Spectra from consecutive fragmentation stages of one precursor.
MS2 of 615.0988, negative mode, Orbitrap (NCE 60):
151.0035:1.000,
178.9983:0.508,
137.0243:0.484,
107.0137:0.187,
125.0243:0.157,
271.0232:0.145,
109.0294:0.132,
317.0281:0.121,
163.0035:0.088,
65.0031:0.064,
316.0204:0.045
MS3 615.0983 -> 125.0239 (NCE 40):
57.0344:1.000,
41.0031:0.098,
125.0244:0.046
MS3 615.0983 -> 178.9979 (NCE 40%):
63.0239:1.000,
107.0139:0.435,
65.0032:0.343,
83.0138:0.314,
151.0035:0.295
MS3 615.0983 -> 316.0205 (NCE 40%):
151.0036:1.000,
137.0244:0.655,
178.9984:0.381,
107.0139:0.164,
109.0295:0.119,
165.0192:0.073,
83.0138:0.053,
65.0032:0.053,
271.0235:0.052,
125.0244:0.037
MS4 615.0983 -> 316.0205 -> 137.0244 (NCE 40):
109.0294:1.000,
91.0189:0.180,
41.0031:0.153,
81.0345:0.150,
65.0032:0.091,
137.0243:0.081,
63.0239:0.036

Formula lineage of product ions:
C28H23O16- -(C22H18O13)-> C6H5O3-
C28H23O16- -(C20H20O11)-> C8H3O5-
C28H23O16- -(C13H15O8)-> C15H8O8- -(C8H3O5)-> C7H5O3-
{"adduct": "[M-H]-", "formula": "C28H24O16", "np_class": "Shikimates and Phenylpropanoids / Flavonoids / Flavonols", "smiles": "CC1OC(Oc2c(-c3cc(O)c(O)c(O)c3)oc3cc(O)cc(O)c3c2=O)C(OC(=O)c2cc(O)c(O)c(O)c2)C(O)C1O", "name": "Gallomyricitrin", "reported_from": "Phedimus selskianus, Morella rubra"}
